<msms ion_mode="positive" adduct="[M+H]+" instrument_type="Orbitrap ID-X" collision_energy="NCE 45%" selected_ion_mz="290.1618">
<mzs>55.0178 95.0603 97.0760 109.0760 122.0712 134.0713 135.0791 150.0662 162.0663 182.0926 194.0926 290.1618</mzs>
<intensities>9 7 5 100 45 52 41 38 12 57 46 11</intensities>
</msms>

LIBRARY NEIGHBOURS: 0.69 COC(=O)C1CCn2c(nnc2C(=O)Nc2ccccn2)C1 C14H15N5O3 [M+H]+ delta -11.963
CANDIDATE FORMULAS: C9H22F3N5S (-1.0 ppm), C11H20FN5O3 (-1.7 ppm), C14H19N5O2 (+2.2 ppm); 7 CHNOPSFCl formulas within 5 ppm
FORMULA: C14H19N5O2
FRAGMENTS: 182.0926 C8H12N3O2+, 134.0713 C7H8N3+, 109.0760 C6H9N2+
GROUPS: ester, methoxy, pyrazole
SMILES: COC(=O)C1CCc2nnc(Cn3nc(C)cc3C)n2C1
